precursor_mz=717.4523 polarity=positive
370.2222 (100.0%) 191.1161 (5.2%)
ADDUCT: [2M+Na]+
FORMULA: C18H29N5O2
PRECURSOR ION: C36H58N10NaO4+
FRAGMENTS: 370.2222 C18H29N5NaO2+, 191.1161 C9H16N2NaO+
GROUPS: amide; urea; pyrazole
SMILES: c1(NC(=O)N2CCCN(C(=O)C3CC3)CC2)ccn(CCC(C)C)n1
NAME: 4-cyclopropanecarbonyl-N-[1-(3-methylbutyl)-1H-pyrazol-3-yl]-1,4-diazepane-1-carboxamide
INSTRUMENT: Bruker timsTOF Pro 2
COLLISION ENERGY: 20/40/60 eV combined
CCS: 256.3
